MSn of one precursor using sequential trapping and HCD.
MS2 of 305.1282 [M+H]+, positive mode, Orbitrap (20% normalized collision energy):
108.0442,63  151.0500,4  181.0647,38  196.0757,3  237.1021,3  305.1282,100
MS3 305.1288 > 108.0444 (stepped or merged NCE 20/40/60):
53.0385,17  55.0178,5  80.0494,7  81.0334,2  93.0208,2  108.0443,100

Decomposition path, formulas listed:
C19H17N2O2+ -(C13H11NO)-> C6H6NO+
FORMULA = C19H16N2O2
NAME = N'-[1-(2-furyl)ethylidene][1,1'-biphenyl]-4-carbohydrazide
SMILES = CC(=NNC(=O)c1ccc(-c2ccccc2)cc1)c1ccco1
